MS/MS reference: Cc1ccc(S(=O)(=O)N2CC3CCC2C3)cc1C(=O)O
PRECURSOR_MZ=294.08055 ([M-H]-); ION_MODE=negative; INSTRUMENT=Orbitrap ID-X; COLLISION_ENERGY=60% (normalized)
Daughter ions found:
# 30-100%
63.96195 [O2S-], 64.96977 [HO2S-], 160.04317 [C6H10NO2S-]
